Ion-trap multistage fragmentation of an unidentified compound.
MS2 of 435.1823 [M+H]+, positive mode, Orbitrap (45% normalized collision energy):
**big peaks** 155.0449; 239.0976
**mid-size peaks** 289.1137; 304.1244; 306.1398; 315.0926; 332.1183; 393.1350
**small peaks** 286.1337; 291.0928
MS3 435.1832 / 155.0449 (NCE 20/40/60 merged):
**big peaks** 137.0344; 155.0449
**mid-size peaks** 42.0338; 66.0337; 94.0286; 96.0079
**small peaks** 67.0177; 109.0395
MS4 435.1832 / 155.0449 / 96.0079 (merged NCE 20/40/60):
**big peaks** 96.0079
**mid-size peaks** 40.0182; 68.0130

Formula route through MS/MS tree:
C24H24FN4O3+, minus C18H17FN2 gives C6H7N2O3+, minus C2H5NO gives C4H2NO2+
Anyone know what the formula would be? C24H23FN4O3. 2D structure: CC1=C(C(=O)OC(C)C)C(c2cn(-c3ccccc3)nc2-c2ccc(F)cc2)NC(=O)N1.
